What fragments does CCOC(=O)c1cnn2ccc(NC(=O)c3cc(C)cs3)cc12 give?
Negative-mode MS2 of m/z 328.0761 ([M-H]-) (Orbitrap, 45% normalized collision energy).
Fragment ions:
41.9980: 2.1 [CNO-], 56.9799: 5.3, 97.0111: 100.0 [C5H5S-], 113.0139: 7.7 [C7HN2-], 156.0196: 6.8 [C8H2N3O-], 157.0274: 5.8 [C8H3N3O-], 158.0352: 10.4 [C8H4N3O-], 184.0144: 17.6 [C9H2N3O2-], 202.0250: 7.4 [C9H4N3O3-], 230.0563: 74.0 [C11H8N3O3-], 328.0756: 4.5 [C16H14N3O3S-]
